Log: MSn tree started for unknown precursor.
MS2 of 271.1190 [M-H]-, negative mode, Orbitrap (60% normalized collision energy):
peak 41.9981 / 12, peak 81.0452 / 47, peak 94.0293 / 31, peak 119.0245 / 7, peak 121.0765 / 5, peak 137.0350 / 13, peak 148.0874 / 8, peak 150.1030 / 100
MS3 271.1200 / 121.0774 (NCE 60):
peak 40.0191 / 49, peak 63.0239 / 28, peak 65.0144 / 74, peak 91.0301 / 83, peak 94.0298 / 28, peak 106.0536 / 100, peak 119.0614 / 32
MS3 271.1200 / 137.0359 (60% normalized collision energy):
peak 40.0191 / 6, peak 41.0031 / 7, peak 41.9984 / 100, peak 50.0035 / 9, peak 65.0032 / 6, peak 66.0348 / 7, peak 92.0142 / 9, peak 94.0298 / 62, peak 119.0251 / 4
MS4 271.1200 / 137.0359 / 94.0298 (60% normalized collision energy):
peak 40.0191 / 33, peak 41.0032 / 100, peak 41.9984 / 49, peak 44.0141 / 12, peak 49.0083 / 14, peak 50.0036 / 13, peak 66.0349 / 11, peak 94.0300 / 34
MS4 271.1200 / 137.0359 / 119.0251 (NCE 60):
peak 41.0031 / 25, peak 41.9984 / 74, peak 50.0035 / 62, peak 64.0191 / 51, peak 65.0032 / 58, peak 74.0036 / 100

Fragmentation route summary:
C14H15N4O2-, minus C7H6N2O2 gives C7H9N2-
C14H15N4O2-, minus C8H10N2 gives C6H5N2O2-, minus CHNO gives C5H4NO-
C14H15N4O2-, minus C8H10N2 gives C6H5N2O2-, minus H2O gives C6H3N2O-
FORMULA: C14H16N4O2
SMILES: O=C(c1ccc[nH]c1=O)N1CCCC(c2ccn[nH]2)C1
NAME: 3-[3-(1H-pyrazol-5-yl)piperidine-1-carbonyl]pyridin-2-ol
